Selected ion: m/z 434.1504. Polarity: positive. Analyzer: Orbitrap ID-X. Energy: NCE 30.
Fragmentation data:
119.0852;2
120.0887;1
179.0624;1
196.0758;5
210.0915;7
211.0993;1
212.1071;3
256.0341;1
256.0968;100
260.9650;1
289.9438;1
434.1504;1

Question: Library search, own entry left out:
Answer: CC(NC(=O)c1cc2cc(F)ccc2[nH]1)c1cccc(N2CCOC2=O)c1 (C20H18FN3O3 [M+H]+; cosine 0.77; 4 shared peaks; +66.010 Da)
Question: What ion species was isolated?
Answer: [M+H]+
Question: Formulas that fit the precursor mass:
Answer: C21H33Cl2NS2 (-0.1 ppm), C24H23ClF3NO (+2.5 ppm), C17H31ClF2NO3PS (+2.9 ppm), C26H24ClNO3 (-3.1 ppm); 99 CHNOPSFCl formulas within 5 ppm
Question: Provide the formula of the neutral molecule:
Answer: C26H24ClNO3
Question: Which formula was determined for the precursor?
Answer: C26H25ClNO3+
Question: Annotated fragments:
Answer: 256.0968 C15H14NO3+; 210.0915 C14H12NO+; 196.0758 C13H10NO+
Question: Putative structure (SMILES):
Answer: CC(Oc1ccc2ncc(C=CC(=O)O)c(C3CC3)c2c1)c1c(Cl)cccc1C1CC1
